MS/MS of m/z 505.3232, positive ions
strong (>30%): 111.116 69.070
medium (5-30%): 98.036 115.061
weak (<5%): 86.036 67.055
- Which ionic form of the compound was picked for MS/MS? [2M+H]+
- Formula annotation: C12H20N4O2
- Rings/DBs: 5
- Assigned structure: CC1(C(=O)NCc2nnc(N)o2)CCCCCC1
- Instrument: Bruker timsTOF Pro 2
- Which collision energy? 60 eV
- CCS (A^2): 230.7
